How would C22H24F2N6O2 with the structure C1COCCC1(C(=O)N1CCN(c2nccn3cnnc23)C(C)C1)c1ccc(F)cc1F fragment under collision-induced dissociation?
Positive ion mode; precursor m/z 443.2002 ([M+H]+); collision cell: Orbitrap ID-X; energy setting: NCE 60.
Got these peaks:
219.1357|20% (C10H15N6+) / 179.0670|9% (C11H9F2+) / 176.0935|7% (C8H10N5+) / 167.0670|42% (C10H9F2+) / 164.0435|8% (C10H6F2+) / 162.0777|18% (C7H8N5+) / 153.0512|37% (C9H7F2+) / 141.0512|32% (C8H7F2+) / 139.0356|8% (C8H5F2+) / 135.0667|3% / 127.0355|100% (C7H5F2+) / 121.0510|5% (C5H5N4+)
